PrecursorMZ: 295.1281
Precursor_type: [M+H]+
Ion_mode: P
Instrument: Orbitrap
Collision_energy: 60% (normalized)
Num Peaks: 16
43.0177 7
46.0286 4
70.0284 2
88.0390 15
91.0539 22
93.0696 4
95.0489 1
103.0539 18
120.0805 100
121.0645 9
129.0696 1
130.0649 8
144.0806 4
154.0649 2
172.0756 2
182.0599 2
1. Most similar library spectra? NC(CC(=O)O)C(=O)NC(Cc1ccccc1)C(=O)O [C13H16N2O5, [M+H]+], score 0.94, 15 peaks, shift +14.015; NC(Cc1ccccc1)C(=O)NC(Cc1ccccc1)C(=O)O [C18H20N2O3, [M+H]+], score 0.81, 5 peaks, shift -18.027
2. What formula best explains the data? C14H18N2O5
3. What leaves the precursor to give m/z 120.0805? C6H9NO5
4. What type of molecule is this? Carboxylic acids and derivatives / Amino acids, peptides, and analogues
5. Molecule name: aspartame
6. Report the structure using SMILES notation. COC(=O)C(Cc1ccccc1)NC(=O)C(N)CC(=O)O
